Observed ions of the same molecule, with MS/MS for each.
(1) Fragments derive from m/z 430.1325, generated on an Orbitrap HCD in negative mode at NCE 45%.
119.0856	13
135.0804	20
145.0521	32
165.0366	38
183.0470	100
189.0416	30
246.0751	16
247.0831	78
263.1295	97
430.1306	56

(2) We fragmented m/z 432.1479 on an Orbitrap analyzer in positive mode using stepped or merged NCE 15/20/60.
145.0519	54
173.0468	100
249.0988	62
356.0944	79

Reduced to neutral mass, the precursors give 431.1398 from 430.1325 as [M-H]-, 431.1406 from 432.1479 as [M+H]+.
Question: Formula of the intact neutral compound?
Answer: C22H25NO6S
Question: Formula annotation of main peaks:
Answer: from the [M+H]+ precursor, 356.0944 C19H18NO4S+; 249.0988 C13H15NO4+; 145.0519 C9H7NO+
Question: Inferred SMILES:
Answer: COCCOC(=O)c1c(C)oc2ccc(NS(=O)(=O)c3c(C)cc(C)cc3C)cc12
